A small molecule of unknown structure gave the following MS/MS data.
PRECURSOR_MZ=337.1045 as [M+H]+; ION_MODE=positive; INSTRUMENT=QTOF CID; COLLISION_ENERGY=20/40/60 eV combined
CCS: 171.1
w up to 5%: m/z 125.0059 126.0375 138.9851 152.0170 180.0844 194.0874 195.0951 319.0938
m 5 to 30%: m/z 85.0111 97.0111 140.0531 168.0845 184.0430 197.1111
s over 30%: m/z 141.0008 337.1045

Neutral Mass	336.0966
Precursor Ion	C16H21N2O2S2+
Fragments	197.1111 C10H17N2S+; 184.0430 C8H10NO2S+; 180.0844 C10H14NS+; 168.0845 C9H14NS+; 141.0008 C6H5O2S+; 140.0531 C7H10NS+; 97.0111 C5H5S+; 85.0111 C4H5S+
Formula	C16H20N2O2S2
Rdbe	8
Groups	carboxylic acid, tertiary amine, piperidine, thiophene, thiazole
Name	3-{[3-(4,5-dimethyl-1,3-thiazol-2-yl)piperidin-1-yl]methyl}thiophene-2-carboxylic acid
Smiles	Cc1nc(C2CCCN(Cc3ccsc3C(=O)O)C2)sc1C
